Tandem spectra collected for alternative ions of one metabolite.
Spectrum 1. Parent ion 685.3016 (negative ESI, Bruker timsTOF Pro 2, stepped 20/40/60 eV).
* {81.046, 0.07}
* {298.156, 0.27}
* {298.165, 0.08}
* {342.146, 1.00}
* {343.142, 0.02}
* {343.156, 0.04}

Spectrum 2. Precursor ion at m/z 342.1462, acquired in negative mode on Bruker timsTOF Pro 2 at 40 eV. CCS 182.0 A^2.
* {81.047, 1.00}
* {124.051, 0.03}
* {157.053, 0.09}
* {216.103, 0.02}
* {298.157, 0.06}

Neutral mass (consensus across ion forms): 343.1544 from 685.3016 as [2M-H]-, 343.1535 from 342.1462 as [M-H]-
{"formula": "C18H21N3O4", "fragments": "from the [2M-H]- precursor, 342.146 C18H20N3O4-; 298.156 C17H20N3O2-; 81.046 C4H5N2-", "smiles": "Cn1ncc(C(=O)O)c1C(=O)NCC1(c2ccccc2)CCCCO1"}
